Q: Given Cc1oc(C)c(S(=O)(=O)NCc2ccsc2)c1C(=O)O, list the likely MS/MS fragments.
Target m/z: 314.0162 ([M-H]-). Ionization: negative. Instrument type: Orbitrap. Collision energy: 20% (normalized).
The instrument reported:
BIG PEAKS [above 30% of base peak] | 175.9839,270.0255
MID-SIZE PEAKS [5-30%] | 64.9697,173.9682,314.0157
